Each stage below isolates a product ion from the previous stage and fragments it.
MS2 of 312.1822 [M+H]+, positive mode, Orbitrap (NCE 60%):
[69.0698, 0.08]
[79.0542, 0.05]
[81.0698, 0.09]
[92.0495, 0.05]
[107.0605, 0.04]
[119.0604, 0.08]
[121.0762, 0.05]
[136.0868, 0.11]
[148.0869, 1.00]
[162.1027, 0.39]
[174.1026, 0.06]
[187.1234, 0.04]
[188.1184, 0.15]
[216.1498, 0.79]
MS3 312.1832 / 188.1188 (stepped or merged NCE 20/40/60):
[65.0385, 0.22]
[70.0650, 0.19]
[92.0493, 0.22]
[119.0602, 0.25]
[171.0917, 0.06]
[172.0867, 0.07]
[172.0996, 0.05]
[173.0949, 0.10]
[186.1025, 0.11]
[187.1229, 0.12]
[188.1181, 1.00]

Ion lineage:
C17H22N5O+, minus C6H8N2O gives C11H14N3+
formula: C17H21N5O
smiles: O=c1ccncn1CC1CCN(c2ncnc3c2CCC3)CC1
